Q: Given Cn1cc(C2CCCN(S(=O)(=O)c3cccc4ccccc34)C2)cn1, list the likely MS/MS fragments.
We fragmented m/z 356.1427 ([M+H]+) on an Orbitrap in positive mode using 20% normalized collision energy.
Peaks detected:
STRONG (> 30 %):
356.142 [C19H22N3O2S+]
MEDIUM (5–30 %):
149.107 [C9H13N2+]
WEAK (≤ 5 %):
95.060 [C5H7N2+],220.042 [C11H10NO2S+]
